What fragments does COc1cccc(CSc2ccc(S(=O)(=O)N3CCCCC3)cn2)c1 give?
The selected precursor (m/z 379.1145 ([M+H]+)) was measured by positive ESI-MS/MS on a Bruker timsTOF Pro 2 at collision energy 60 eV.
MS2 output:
| m/z | rel. int. | ion |
|---|---|---|
| 77.0394 | 17 | C6H5+ |
| 78.0471 | 12 | C6H6+ |
| 91.0550 | 65 | C7H7+ |
| 106.0423 | 9 | C7H6O+ |
| 121.0657 | 100 | C8H9O+ |
CCS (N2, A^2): 189.2
